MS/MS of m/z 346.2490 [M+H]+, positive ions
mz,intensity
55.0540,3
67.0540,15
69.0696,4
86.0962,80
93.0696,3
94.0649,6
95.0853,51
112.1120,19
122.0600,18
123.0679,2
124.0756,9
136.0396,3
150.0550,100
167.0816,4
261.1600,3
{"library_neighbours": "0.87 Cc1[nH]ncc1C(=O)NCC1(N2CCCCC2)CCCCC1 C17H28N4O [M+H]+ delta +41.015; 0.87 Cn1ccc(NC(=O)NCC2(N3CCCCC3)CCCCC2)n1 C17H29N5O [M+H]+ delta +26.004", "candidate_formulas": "C20H31N3O2 (+0.3 ppm), C15H32ClN7 (+2.8 ppm), C17H32FN3O3 (-3.0 ppm), C13H28FN9O (+4.7 ppm); 8 CHNOPSFCl formulas within 5 ppm", "formula": "C20H31N3O2", "smiles": "COc1ccc(CC(=O)NCC2(N3CCCCC3)CCCCC2)nc1", "instrument": "Orbitrap ID-X", "collision_energy": "60% (normalized)"}
